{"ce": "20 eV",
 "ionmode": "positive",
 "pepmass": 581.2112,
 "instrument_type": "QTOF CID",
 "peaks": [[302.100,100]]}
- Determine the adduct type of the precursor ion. [2M+Na]+
- Neutral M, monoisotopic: 279.1107
- What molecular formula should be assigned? C14H17NO5
